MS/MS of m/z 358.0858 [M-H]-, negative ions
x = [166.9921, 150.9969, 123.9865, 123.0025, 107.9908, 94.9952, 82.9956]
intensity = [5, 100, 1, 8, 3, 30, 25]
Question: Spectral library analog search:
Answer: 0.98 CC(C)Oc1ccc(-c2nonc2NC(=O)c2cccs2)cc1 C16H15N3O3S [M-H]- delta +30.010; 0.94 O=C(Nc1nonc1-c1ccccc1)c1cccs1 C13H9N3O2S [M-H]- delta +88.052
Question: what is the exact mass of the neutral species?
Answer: 359.0940
Question: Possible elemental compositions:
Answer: C17H17N3O4S (-2.5 ppm), C14H19Cl2N5O2 (+4.2 ppm), C13H18F4NO4P (+5.9 ppm), C17H17ClF3NO2 (+8.6 ppm); 106 CHNOPSFCl formulas within 10 ppm
Question: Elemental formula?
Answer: C17H17N3O4S
Question: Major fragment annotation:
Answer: 107.9908 C5H2NS-; 94.9952 C5H3S-; 82.9956 C4H3S-
Question: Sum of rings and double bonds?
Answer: 11
Question: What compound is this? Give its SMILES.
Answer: CCOc1ccc(-c2nonc2NC(=O)c2cccs2)cc1OCC
Question: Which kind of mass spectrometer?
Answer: Bruker timsTOF Pro 2
Question: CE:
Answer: 40 eV
Question: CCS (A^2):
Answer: 196.2
